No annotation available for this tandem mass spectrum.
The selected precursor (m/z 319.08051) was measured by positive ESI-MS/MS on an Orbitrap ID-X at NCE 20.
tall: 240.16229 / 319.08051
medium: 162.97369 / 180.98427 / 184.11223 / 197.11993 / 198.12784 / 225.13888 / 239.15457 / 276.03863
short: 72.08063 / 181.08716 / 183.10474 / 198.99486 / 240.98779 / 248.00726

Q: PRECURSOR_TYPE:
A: [M+H]+
Q: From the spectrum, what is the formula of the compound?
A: C16H19BrN2
Q: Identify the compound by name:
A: Antidepressant agent 1
Q: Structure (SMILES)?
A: c12c3c4cc(Br)ccc4n1CCN(CC)C2CCC3
